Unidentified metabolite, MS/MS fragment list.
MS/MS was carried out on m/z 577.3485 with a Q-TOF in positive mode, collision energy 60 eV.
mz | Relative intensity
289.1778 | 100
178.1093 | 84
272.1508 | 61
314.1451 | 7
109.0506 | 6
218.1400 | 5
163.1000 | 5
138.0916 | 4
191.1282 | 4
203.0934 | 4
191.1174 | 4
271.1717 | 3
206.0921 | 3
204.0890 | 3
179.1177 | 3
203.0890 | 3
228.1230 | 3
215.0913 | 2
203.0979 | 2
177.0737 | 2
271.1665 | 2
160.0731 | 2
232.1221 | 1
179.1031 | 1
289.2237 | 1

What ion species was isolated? [2M+H]+
Determine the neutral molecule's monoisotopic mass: 288.1699
Deduce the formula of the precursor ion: C28H41N12O2+
For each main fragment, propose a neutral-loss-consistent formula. 289.1778 C14H21N6O+, 272.1508 C14H18N5O+, 218.1400 C11H16N5+, 178.1093 C8H12N5+
Annotation, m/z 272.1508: C14H18N5O+
Assigned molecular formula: C14H20N6O
Unsaturation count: 8
Can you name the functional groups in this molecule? lactam; aniline nitrogen
Structure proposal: CC(C)c1nnc2c(NC3CCC(=O)NC3C)nccn12
